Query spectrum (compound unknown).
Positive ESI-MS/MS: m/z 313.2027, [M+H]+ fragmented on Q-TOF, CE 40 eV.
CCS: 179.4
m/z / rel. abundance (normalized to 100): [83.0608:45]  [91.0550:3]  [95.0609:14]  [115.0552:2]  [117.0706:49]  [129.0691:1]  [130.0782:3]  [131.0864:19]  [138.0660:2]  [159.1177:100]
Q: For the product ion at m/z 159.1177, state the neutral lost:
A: C6H10N4O
Q: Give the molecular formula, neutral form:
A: C18H24N4O
Q: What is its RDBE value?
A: 9
Q: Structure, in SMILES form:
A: c1c(CNC(=O)NC(C)c2ccc3c(c2)CCCC3)cnn1C
